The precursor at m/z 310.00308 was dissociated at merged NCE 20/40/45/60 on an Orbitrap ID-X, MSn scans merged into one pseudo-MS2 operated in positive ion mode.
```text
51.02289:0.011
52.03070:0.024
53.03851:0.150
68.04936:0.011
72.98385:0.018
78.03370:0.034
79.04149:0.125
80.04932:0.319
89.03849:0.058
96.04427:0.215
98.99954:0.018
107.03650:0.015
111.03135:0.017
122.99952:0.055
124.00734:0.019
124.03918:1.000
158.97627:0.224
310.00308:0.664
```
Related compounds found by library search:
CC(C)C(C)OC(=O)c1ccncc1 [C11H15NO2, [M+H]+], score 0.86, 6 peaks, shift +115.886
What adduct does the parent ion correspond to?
[M+H]+
Molecular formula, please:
C14H9Cl2NO3
For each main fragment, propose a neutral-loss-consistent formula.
158.97627 C7H5Cl2+, 124.03918 C6H6NO2+, 96.04427 C5H6NO+, 80.04932 C5H6N+, 79.04149 C5H5N+
What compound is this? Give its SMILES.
O=C(COC(=O)c1ccncc1)c1ccc(Cl)c(Cl)c1
